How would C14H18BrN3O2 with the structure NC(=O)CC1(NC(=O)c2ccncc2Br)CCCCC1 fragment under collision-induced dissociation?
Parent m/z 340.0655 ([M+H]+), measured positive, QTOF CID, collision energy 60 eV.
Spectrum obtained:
78.035 ... 210 C5H4N+
79.042 ... 471 C5H5N+
81.071 ... 67 C6H9+
93.045 ... 42 C5H5N2+
94.054 ... 58 C5H6N2+
98.098 ... 25 C6H12N+
132.053 ... 22
145.077 ... 131 C9H9N2+
155.944 ... 42 C5H3BrN+
156.953 ... 122 C5H4BrN+
157.961 ... 1000 C5H5BrN+
172.971 ... 89 C5H6BrN2+
173.072 ... 47
173.109 ... 169 C11H13N2+
173.956 ... 32
200.967 ... 327 C6H6BrN2O+
201.103 ... 45 C12H13N2O+
CCS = 171.6
